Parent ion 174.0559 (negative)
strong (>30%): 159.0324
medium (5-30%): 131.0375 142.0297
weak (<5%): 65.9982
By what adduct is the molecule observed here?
[M-H]-
What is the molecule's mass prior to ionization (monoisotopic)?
175.0633
Candidate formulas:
C10H9NO2 (-0.9 ppm), C5H10ClN5 (+4.0 ppm)
Formula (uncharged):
C10H9NO2
What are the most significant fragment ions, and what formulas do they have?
159.0324 C9H5NO2-, 142.0297 C9H4NO-, 131.0375 C8H5NO-
Into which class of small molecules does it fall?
Isoquinolones and derivatives
Give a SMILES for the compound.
COc1c[nH]c(=O)c2ccccc12
Common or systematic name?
4-methoxy-2h-isoquinolin-1-one
Instrument:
Orbitrap ID-X
Collision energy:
60% (normalized)
